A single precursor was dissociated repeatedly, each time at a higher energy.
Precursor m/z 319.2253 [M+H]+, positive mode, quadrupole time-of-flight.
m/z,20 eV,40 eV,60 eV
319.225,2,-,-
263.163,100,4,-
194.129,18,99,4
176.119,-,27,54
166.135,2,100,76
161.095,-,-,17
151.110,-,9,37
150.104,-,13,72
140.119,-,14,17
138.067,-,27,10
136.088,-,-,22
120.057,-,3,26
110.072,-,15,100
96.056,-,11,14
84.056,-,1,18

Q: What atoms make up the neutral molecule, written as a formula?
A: C16H26N6O
Q: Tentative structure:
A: CC(C(=O)Nc1cc(C(C)(C)C)nn1C(C)(C)C)n1cncn1
